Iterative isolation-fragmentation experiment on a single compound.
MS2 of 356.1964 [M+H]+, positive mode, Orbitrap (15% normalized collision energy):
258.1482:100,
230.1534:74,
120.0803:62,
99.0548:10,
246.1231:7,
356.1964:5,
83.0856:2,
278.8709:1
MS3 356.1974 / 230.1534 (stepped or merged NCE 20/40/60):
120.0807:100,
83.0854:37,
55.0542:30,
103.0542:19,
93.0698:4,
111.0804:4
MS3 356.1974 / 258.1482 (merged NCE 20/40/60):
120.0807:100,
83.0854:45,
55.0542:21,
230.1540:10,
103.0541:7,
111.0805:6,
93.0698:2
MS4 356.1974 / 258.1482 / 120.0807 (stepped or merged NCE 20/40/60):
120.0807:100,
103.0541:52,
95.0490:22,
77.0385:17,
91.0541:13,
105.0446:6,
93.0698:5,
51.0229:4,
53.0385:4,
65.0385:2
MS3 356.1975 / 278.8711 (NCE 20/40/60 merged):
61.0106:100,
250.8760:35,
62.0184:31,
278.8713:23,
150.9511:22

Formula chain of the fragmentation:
C20H26N3O3+, minus C5H6N2O2 gives C15H20NO+
C20H26N3O3+, minus C4H6N2O gives C16H20NO2+, minus C8H10O2 gives C8H10N+
Question: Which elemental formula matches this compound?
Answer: C20H25N3O3
Question: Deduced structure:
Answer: Cc1cc(NC(=O)C(Cc2ccccc2)NC(=O)C2CCCCC2)no1
